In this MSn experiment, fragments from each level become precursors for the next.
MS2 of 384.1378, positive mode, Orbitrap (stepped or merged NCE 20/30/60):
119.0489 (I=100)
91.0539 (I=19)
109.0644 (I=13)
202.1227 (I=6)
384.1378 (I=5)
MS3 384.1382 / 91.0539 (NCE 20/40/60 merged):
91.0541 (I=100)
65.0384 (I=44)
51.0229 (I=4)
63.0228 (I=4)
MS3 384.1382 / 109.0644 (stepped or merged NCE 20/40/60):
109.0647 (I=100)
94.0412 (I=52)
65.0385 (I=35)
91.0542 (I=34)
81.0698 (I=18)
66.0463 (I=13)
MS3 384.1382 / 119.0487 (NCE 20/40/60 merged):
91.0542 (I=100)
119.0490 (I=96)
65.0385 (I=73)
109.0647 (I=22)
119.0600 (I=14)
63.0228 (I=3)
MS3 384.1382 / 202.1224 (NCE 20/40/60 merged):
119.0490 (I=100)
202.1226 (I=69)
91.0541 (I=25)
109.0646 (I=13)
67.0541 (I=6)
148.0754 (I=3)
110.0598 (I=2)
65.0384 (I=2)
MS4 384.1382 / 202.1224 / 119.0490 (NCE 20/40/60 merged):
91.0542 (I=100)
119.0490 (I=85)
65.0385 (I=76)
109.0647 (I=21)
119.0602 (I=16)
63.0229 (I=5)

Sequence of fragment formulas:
C20H22N3O3S+, minus C13H15N3O3S gives C7H7+
C20H22N3O3S+, minus C12H15N3O2S gives C8H7O+
C20H22N3O3S+, minus C7H6N2O2S gives C13H16NO+, minus C5H9N gives C8H7O+
adduct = [M+H]+
formula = C20H21N3O3S
smiles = Cc1ccc(C(=O)N2CCC(N=C3NS(=O)(=O)c4ccccc43)CC2)cc1
